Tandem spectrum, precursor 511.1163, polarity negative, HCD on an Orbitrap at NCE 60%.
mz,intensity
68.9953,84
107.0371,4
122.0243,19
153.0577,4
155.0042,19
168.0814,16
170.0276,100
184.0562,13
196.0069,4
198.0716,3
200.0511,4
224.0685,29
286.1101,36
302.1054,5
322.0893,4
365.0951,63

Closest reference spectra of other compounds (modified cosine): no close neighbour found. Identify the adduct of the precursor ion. [M+HCOO]-. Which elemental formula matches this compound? C22H21F3N2O4S. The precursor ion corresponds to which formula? C23H22F3N2O6S-. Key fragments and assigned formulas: 224.0685 C12H9F3N-; 170.0276 C7H8NO2S-; 168.0814 C12H10N-; 155.0042 C6H5NO2S-; 68.9953 CF3-. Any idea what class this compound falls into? Benzene and substituted derivatives / Anilides. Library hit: Esaxerenone. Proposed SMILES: Cc1c(C(=O)Nc2ccc(S(C)(=O)=O)cc2)cn(CCO)c1-c1ccccc1C(F)(F)F.
